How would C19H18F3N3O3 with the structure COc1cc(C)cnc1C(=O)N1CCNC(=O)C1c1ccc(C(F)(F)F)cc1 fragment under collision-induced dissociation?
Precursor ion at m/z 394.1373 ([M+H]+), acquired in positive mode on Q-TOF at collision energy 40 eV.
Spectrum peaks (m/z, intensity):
[200.0685 : 20 C10H9F3N+ / 193.0976 : 63 C10H13N2O2+ / 192.1138 : 34 / 150.0554 : 311 C8H8NO2+ / 149.0715 : 29 C8H9N2O+ / 122.0604 : 385 C7H8NO+ / 92.0499 : 999 C6H6N+ / 65.0393 : 22]
